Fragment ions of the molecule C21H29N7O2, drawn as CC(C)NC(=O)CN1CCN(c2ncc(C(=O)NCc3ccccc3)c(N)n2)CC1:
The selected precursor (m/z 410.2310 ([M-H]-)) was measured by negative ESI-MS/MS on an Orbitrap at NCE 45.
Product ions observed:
STRONG [above 30% of base peak]: 109.0513 [C4H5N4-] 135.0669 [C6H7N4-] 277.1768 [C13H21N6O-] 410.2297 [C21H28N7O2-]. MEDIUM [5-30%]: 67.0297 [C3H3N2-] 141.1025 [C7H13N2O-] 192.1242 [C9H14N5-] 200.0818 208.1193 [C9H14N5O-] 223.1191.
